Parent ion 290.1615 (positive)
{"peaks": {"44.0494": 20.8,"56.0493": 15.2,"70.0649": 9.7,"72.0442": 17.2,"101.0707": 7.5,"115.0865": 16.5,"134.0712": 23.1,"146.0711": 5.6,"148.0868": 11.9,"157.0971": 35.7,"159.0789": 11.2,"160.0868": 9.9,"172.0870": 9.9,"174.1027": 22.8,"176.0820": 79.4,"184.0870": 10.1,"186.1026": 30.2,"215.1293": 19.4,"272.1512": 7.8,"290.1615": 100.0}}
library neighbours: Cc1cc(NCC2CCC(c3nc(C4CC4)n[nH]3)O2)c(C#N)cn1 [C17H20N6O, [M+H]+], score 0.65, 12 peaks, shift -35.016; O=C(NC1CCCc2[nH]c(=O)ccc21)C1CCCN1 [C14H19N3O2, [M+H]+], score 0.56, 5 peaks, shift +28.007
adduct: [M+H-H2O]+
formula: C14H21N5O3
fragments: 186.1026 C11H12N3+, 176.0820 C9H10N3O+, 174.1027 C10H12N3+, 134.0712 C7H8N3+, 44.0494 C2H6N+
rdbe: 7
groups: amide, tertiary amine, nitro, pyridine
smiles: CNC(=O)CN1CCCN(c2nccc(C)c2[N+](=O)[O-])CC1
instrument: Orbitrap ID-X
collision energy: NCE 20/60 merged
